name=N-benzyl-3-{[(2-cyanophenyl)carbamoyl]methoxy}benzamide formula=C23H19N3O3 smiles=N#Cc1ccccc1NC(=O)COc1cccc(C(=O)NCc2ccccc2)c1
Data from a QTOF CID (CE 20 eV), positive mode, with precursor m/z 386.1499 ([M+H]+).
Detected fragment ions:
30-100%: 91.055 [C7H7+] 279.077 [C16H11N2O3+] 386.150 [C23H20N3O3+]
5-30%: 369.123 [C23H17N2O3+]
0-5%: 223.075 [C15H11O2+] 228.102 [C14H14NO2+] 240.102 [C15H14NO2+]
Ion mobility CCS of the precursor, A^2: 196.4
